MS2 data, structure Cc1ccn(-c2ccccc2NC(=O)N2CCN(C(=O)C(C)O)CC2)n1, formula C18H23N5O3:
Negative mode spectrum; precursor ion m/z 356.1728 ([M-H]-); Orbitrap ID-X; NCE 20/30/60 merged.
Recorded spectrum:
41.0028   0.04,
41.9980   0.10,
85.0764   0.06,
88.0398   0.68,
111.0560   0.05,
131.0608   0.16,
157.0976   1.00,
172.0874   0.15,
198.0666   0.05,
284.1507   0.09,
356.1723   0.67
